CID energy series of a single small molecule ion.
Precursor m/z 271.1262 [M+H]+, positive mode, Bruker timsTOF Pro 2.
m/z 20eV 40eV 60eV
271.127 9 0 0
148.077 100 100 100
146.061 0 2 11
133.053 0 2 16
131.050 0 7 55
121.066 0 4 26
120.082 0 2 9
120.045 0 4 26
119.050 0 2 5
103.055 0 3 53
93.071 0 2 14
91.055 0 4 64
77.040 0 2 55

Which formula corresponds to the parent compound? C13H16F2N2O2
SMILES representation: CC(F)(F)CNC(=O)C1NCCOc2ccccc21
